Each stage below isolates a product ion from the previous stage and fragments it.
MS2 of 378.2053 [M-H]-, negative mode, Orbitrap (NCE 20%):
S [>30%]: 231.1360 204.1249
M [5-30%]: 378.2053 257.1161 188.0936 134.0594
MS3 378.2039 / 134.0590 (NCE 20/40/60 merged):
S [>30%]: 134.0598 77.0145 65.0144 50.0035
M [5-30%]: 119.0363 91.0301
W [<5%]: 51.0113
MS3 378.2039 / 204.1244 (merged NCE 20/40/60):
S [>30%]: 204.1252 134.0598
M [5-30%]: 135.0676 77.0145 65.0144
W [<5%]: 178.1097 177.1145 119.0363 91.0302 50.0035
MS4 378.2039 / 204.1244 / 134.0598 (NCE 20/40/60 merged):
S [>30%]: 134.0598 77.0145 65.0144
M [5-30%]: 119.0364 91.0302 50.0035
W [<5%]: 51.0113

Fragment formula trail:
C20H24N7O-, minus C14H18N3O gives C6H6N4-
C20H24N7O-, minus C10H10N2O gives C10H14N5-, minus C4H8N gives C6H6N4-
- What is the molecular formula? C20H25N7O
- Name: 4-{3-ETHYL-[1,2,4]TRIAZOLO[4,3-B]PYRIDAZIN-7-YL}-N-(4-ETHYLPHENYL)PIPERAZINE-1-CARBOXAMIDE
- Structure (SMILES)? CCc1ccc(NC(=O)N2CCN(c3cnn4c(CC)nnc4c3)CC2)cc1
